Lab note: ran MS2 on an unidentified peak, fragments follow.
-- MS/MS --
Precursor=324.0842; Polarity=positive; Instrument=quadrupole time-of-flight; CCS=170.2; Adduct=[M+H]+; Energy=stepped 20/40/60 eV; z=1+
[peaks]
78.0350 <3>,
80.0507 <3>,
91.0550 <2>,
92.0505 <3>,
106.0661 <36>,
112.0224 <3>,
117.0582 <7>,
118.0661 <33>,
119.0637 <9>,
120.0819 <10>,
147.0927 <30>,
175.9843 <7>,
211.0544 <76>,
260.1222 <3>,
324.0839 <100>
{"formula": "C14H17N3O2S2", "smiles": "Cc1nc(C)c(S(=O)(=O)N2CCC(c3ccccn3)C2)s1"}
